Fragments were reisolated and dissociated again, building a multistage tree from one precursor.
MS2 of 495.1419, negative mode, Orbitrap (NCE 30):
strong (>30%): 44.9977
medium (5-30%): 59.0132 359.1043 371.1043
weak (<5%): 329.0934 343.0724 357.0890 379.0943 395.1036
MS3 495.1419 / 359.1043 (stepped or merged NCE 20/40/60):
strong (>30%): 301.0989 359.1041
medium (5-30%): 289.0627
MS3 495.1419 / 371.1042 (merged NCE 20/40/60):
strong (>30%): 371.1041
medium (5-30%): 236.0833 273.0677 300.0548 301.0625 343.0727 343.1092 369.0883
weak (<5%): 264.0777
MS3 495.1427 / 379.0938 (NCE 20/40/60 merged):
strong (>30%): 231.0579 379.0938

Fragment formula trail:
C24H28ClO9-, minus C4H8O5 gives C20H20ClO4-
C24H28ClO9-, minus C3H8O5 gives C21H20ClO4-
C24H28ClO9-, minus C5H8O3 gives C19H20ClO6-
adduct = [M+HCOO]-
formula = C23H27ClO7
smiles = OCC1OC(c2ccc(Cl)c(Cc3ccc(OC4CCOC4)cc3)c2)C(O)C(O)C1O
name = Empagliflozin
